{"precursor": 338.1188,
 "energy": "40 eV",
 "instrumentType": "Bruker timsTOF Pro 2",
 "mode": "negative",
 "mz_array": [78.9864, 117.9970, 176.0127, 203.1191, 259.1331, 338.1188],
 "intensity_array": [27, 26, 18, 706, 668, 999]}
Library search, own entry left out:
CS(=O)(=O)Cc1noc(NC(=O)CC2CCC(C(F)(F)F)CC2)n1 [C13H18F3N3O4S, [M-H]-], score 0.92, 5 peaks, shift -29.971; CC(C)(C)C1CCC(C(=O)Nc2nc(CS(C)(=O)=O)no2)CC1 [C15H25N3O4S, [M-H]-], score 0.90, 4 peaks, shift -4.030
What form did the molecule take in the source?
[M-H]-
Which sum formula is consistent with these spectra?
C15H21N3O4S
What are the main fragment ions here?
259.1331 C14H17N3O2-
Structure, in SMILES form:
CS(=O)(=O)Cc1noc(NC(=O)C2C3CC4CC(C3)CC2C4)n1
